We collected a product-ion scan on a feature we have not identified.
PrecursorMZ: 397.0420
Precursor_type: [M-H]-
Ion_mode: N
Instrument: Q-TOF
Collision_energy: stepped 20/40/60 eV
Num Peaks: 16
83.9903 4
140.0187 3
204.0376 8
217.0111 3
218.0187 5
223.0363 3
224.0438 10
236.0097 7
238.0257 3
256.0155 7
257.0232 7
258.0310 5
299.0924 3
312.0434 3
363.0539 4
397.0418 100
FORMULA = C13H14F4N4O2S2
SMILES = c1cnc(CNc2ncc(S(=O)(=O)NCCCF)cc2C(F)(F)F)s1
